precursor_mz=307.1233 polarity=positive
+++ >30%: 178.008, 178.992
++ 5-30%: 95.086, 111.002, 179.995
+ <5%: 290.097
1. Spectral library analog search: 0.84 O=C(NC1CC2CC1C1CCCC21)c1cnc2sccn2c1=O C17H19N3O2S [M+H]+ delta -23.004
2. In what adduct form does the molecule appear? [M+H]+
3. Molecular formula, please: C14H18N4O2S
4. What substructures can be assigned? amide; primary amine; thiazole; pyrimidine
5. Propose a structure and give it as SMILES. NCC1CCCCC1NC(=O)c1cnc2sccn2c1=O
6. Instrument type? Bruker timsTOF Pro 2
7. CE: 40 eV
8. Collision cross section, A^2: 172.0
